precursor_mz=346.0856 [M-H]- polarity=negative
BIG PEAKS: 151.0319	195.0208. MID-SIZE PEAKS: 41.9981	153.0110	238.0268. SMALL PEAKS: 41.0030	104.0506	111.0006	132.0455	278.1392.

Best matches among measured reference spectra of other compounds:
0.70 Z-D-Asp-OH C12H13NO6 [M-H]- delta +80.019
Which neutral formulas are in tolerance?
C9H20ClFN5O4P (+1.0 ppm), C18H18ClNO4 (+1.3 ppm), C16H17N3O4S (-3.2 ppm); 40 CHNOPSFCl formulas within 5 ppm
Formula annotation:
C18H18ClNO4
Write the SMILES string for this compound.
O=C(O)CC(CNC(=O)OCc1ccccc1)c1ccc(Cl)cc1
Which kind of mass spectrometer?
Orbitrap ID-X, MSn scans merged into one pseudo-MS2
CE:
merged NCE 15/20/40/60
